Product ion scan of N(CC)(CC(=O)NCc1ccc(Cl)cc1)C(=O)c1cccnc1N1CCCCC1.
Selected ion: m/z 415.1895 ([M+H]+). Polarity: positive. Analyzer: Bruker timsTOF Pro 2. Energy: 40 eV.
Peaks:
mass, RA
189.1031, 100.0
173.1076, 2.9
171.0924, 8.3
161.0717, 20.2
133.0765, 2.8
